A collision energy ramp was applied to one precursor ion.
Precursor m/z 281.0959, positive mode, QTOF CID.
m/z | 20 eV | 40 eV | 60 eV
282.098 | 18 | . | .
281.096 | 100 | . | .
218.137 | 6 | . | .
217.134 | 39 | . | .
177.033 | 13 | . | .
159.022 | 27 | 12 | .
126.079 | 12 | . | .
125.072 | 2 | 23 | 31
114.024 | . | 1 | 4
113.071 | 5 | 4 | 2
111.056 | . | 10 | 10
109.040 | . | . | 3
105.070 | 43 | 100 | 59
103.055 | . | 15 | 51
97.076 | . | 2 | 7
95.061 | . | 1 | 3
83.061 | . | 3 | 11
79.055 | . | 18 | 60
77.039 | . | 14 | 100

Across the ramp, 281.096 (C13H17N2O3S+) is the base peak at the low end and 77.039 (C6H5+) at the high end.
Question: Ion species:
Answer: [M+H]+
Question: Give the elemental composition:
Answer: C13H16N2O3S
Question: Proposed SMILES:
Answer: Cn1c(CO)cnc1S(=O)(=O)CCc1ccccc1
